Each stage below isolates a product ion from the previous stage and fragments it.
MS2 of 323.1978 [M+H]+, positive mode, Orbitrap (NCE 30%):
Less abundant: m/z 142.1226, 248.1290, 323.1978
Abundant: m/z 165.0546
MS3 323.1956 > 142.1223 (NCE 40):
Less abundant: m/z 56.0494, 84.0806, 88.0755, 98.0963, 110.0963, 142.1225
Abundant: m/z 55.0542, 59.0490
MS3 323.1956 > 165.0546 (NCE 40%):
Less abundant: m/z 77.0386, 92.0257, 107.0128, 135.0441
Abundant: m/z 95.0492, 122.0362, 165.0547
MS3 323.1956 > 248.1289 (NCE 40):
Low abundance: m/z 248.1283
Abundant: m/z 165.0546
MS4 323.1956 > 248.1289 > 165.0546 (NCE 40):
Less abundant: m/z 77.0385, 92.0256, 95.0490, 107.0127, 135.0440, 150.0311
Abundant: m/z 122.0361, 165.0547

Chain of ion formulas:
C17H27N2O4+ -(C9H11NO3)-> C8H16NO+
C17H27N2O4+ -(C8H18N2O)-> C9H9O3+
C17H27N2O4+ -(C3H9NO)-> C14H18NO3+ -(C5H9N)-> C9H9O3+
1. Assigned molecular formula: C17H26N2O4
2. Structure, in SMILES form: C1(NC(=O)c2ccc(OC)cc2OC)CCN(CCOC)CC1
